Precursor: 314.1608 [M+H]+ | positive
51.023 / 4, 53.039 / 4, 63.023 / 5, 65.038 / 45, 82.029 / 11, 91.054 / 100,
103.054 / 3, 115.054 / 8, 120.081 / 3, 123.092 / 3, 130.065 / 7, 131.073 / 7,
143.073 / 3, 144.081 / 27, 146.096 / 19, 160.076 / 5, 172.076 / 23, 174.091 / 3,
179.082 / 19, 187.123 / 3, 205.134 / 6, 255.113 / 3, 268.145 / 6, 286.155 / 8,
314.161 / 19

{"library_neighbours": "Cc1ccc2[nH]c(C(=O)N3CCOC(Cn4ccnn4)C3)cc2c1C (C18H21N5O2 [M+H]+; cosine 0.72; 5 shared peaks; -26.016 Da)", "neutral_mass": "313.1539", "formula": "C16H19N5O2", "diagnostic_ions": "91.054 = benzyl/tropylium", "rdbe": "10", "groups": "amide; lactam; benzene ring", "smiles": "C(NC(=O)c1cn(C)nn1)C1CC(=O)N(Cc2ccccc2)C1", "instrument": "Orbitrap ID-X, MSn scans merged into one pseudo-MS2", "collision_energy": "NCE 20/30/40/60 merged"}
